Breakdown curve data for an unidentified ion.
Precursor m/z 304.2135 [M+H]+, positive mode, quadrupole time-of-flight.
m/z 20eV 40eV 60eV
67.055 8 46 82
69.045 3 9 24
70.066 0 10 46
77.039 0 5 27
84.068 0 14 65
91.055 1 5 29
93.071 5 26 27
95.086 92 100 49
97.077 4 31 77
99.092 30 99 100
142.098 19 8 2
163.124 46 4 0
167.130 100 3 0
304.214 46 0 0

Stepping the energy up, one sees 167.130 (C8H15N4+) lose its lead to 99.092 (C5H11N2+).
FRAGMENTS: 167.130 C8H15N4+; 163.124 C10H15N2+; 142.098 C6H12N3O+; 99.092 C5H11N2+; 97.077 C5H9N2+; 95.086 C7H11+; 93.071 C7H9+; 91.055 C7H7+
FORMULA: C16H25N5O
SMILES: CN1CCN(C(=O)NC(C2CC2)C2CC2)CC1c1ncc[nH]1
